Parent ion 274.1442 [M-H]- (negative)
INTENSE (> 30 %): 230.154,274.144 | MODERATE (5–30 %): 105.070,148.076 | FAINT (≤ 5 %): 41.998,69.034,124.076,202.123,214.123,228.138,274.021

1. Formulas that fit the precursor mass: C14H23F2NS (-1.6 ppm), C11H21F4NO2 (+2.3 ppm), C16H21NO3 (-2.4 ppm), C9H18FN7O2 (+3.2 ppm); 7 CHNOPSFCl formulas within 5 ppm
2. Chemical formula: C16H21NO3
3. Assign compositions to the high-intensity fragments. 230.154 C15H20NO-; 148.076 C9H10NO-; 105.070 C8H9-
4. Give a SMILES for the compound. Cc1cccc(C(=O)N2CCC(CC(=O)O)CC2)c1C
5. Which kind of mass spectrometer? Orbitrap ID-X
6. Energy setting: merged NCE 20/30/60
